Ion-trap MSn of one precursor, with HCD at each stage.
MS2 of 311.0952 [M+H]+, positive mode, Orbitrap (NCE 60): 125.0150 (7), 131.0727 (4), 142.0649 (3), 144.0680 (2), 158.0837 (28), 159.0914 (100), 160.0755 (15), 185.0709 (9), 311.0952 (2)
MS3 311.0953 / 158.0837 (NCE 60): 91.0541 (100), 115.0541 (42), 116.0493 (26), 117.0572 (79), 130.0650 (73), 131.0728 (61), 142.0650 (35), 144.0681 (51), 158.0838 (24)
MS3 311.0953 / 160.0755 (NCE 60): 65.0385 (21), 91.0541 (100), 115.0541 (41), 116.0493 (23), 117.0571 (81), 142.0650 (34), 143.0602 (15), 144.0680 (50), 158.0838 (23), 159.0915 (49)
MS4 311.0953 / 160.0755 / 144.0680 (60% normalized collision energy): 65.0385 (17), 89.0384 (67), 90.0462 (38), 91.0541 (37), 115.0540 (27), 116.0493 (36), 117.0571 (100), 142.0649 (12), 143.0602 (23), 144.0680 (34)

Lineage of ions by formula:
C18H16ClN2O+, minus C8H6ClO gives C10H10N2+
formula	C18H15ClN2O
smiles	Cc1ccc2c(NC(=O)Cc3ccc(Cl)cc3)cccc2n1
